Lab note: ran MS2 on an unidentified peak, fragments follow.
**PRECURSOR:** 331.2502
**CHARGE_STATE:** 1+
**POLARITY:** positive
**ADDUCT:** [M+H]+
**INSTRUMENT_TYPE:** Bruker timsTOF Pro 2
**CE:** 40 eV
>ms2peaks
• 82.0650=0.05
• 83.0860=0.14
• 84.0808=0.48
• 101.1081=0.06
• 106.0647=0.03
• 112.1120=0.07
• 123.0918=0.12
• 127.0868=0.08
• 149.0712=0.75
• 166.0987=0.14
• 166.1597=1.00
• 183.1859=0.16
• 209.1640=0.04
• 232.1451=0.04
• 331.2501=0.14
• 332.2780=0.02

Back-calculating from [M+H]+, 331.2502 - 1.0073 yields a neutral mass of 330.2429 Da.
Only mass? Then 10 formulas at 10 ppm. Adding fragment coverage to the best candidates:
C16H31FN4O2 -0.5 ppm, 74%
C17H35N2O2P -2.1 ppm, 75%
C18H35ClN2O -2.6 ppm, 70%
C19H30N4O +2.9 ppm, 99%
C12H27FN10 +7.6 ppm, 69%
Highest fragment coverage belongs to C19H30N4O, which deviates by +2.9 ppm and has RDBE 7.
Sub-formulas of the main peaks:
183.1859 C11H23N2+, loss of C8H8N2O
166.1597 C11H20N+, loss of C8H11N3O
166.0987 C8H12N3O+, loss of C11H19N
149.0712 C8H9N2O+, loss of C11H22N2
123.0918 C7H11N2+, loss of C12H20N2O
84.0808 C5H10N+, loss of C14H21N3O; tetrahydropyridinium (piperidine type)
83.0860 C6H11+, loss of C13H20N4O
Likely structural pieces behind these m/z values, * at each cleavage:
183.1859 *NC1CCN(C2CCCCC2)CC1
166.1597 *C1CCN(C2CCCCC2)CC1
166.0987 *NC(=O)Nc1ccc(C)nc1C
149.0712 *C(=O)Nc1ccc(C)nc1C
The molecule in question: 1-(1-cyclohexylpiperidin-4-yl)-3-(2,6-dimethylpyridin-3-yl)urea (C19H30N4O), SMILES Cc1ccc(NC(=O)NC2CCN(C3CCCCC3)CC2)c(C)n1.
